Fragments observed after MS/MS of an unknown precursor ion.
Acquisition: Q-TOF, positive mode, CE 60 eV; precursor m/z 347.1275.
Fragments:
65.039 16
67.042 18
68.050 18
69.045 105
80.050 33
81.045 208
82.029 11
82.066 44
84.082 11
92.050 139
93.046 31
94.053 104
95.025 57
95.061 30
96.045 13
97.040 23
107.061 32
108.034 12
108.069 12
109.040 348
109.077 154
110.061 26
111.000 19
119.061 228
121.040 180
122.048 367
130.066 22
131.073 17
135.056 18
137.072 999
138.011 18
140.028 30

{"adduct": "[M+H]+", "formula": "C17H19ClN4O2", "smiles": "CC(C)c1[nH]ncc1C(=O)NC1CCN(c2cccc(Cl)c2)C1=O"}
